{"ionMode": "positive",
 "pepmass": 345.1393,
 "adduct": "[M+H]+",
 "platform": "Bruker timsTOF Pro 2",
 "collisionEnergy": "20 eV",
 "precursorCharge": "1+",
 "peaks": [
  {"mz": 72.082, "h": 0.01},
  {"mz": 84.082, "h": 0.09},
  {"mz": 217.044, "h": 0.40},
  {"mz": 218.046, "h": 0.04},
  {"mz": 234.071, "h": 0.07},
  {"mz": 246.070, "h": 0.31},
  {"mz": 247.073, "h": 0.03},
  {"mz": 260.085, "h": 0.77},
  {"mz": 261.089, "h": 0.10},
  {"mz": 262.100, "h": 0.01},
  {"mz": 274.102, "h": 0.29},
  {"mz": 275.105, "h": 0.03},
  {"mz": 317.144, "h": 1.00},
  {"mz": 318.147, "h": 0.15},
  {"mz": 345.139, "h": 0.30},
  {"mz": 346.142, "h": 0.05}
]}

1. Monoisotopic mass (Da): 344.1307
2. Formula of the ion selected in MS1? C17H21N4O2S+
3. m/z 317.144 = C16H21N4OS+
4. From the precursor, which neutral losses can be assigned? CO (carbon monoxide) to 317.144
5. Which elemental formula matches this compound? C17H20N4O2S
6. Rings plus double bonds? 10
7. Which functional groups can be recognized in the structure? amide, lactam, tertiary amine, benzene ring, thiazole
8. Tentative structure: C1(C)C(=O)NCCCN1Cc1csc(-c2ccc(C(N)=O)cc2)n1
9. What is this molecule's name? 4-{4-[(2-methyl-3-oxo-1,4-diazepan-1-yl)methyl]-1,3-thiazol-2-yl}benzamide
